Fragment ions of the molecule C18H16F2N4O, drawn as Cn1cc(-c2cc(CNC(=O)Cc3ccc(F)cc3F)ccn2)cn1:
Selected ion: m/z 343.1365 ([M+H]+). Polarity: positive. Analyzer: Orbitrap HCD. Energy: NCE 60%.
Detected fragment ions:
large [> 30 %]:
127.035,131.060,160.087,173.095
medium [5–30 %]:
104.049,119.060,132.068,145.076,148.087,157.063,159.079,172.087,187.098,188.106,302.110,343.136
